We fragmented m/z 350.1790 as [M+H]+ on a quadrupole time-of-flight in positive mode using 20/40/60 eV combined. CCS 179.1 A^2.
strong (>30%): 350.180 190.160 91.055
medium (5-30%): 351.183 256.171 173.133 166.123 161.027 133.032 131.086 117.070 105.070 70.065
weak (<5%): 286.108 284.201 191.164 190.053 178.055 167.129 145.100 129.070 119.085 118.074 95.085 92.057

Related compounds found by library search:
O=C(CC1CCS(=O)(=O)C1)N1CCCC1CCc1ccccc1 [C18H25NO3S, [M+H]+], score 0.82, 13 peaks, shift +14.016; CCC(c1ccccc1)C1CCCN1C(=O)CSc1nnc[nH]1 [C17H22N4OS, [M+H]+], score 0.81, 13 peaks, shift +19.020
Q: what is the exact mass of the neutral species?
349.1712
Formula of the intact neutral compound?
C19H27NO3S
Annotate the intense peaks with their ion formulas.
256.171 C17H22NO+, 190.160 C13H20N+, 166.123 C10H16NO+, 161.027 C6H9O3S+, 133.032 C5H9O2S+, 131.086 C10H11+, 117.070 C9H9+, 91.055 C7H7+
Can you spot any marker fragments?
91.055 = benzyl/tropylium; 70.065 = pyrrolinium (proline/pyrrolidine immonium)
Structural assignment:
CCC(c1ccccc1)C1CCCN1C(=O)CC1CCS(=O)(=O)C1
